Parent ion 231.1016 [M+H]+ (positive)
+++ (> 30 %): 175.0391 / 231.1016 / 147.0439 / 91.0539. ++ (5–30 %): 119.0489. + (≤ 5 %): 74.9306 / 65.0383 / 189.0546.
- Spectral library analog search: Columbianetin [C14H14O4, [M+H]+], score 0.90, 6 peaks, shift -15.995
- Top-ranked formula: C14H14O3
- Which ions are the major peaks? 175.0391 C10H7O3+; 147.0439 C9H7O2+; 119.0489 C8H7O+; 91.0539 C7H7+
- Which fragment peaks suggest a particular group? 91.0539 = benzyl/tropylium
- Rings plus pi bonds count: 8
- Substructures: benzene ring
- SMILES: CC1(C)CCc2c(ccc3ccc(=O)oc23)O1
- Name: Dihydroseselin
- MS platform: Orbitrap ID-X
- CE: stepped or merged NCE 20/30/60
